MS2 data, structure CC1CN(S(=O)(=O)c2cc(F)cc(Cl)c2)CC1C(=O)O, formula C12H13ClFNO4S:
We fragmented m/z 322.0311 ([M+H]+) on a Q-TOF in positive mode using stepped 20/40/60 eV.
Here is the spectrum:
-----
{83.0495, 2} "C5H7O+"
{94.0211, 2} "C6H3F+"
{108.9841, 13} "C6H2Cl+"
{128.9906, 76} "C6H3ClF+"
{156.9963, 8}
{192.9524, 14} "C6H3ClFO2S+"
{276.0263, 100} "C11H12ClFNO2S+"
{277.0248, 2}
{304.0224, 17} "C12H12ClFNO3S+"
-----
CCS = 164.3
